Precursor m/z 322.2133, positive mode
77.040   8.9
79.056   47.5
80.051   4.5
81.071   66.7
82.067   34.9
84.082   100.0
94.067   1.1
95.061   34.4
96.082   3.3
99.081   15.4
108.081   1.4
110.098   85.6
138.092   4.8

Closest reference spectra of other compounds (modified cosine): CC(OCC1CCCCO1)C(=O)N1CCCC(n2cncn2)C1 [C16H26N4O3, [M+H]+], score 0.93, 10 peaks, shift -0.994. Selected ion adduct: [M+H]+. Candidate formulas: C10H27N9OS (+0.3 ppm), C17H27N3O3 (+2.4 ppm), C11H28N7O2P (+5.6 ppm); 14 CHNOPSFCl formulas within 10 ppm. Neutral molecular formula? C17H27N3O3. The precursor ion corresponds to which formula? C17H28N3O3+. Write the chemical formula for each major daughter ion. 110.098 C7H12N+, 84.082 C5H10N+, 81.071 C6H9+. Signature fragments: 84.082 = tetrahydropyridinium (piperidine type). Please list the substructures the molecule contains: amide; piperidine; pyrazole. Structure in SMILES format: CC(OCC1CCCCO1)C(=O)N1CCCC(n2cccn2)C1. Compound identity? 2-[(oxan-2-yl)methoxy]-1-[3-(1H-pyrazol-1-yl)piperidin-1-yl]propan-1-one. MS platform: Bruker timsTOF Pro 2. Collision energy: 60 eV. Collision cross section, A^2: 173.8.
